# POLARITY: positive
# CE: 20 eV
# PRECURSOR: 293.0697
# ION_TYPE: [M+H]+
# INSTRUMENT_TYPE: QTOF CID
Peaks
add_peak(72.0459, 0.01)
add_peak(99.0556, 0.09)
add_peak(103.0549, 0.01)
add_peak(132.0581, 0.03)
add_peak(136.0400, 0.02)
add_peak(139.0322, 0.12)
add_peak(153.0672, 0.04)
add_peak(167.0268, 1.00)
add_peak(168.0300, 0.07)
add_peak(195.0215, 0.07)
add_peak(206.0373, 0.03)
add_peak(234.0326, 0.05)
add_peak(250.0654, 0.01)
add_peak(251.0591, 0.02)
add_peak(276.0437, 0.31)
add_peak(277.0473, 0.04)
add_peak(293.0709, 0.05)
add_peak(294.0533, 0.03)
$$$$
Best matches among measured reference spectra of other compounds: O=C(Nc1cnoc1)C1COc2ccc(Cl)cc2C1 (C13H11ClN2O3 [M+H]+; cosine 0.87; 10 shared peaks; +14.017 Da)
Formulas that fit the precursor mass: C11H16O7S (+2.6 ppm), C14H13ClN2O3 (+3.3 ppm), C7H15F3N4OS2 (-5.2 ppm), C9H19ClFO5P (-6.3 ppm), C18H13O2P (-9.9 ppm); 58 CHNOPSFCl formulas within 10 ppm
Assigned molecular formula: C14H13ClN2O3
What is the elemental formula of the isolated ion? C14H14ClN2O3+
Peak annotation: 276.0437 C14H11ClNO3+, 195.0215 C10H8ClO2+, 167.0268 C9H8ClO+, 139.0322 C8H8Cl+, 99.0556 C4H7N2O+
Identify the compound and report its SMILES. Cc1oncc1NC(=O)C1COc2ccc(Cl)cc2C1
Structure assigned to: 6-chloro-N-(5-methyl-1,2-oxazol-4-yl)-3,4-dihydro-2H-1-benzopyran-3-carboxamide
